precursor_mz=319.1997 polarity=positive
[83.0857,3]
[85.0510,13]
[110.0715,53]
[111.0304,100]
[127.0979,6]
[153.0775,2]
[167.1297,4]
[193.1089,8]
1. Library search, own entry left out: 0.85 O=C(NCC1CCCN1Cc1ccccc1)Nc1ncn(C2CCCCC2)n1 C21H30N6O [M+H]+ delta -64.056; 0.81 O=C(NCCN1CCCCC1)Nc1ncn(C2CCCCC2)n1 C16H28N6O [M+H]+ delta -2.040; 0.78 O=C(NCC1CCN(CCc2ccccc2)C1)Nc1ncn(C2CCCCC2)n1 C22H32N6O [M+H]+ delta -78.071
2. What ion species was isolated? [M+H]+
3. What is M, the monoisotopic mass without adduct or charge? 318.1917
4. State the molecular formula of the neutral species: C14H22N8O
5. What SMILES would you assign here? n1cn(C2CCCCC2)nc1NC(=O)NCCCc1nc[nH]n1
6. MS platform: Bruker timsTOF Pro 2
7. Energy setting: 40 eV
8. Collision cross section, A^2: 185.7
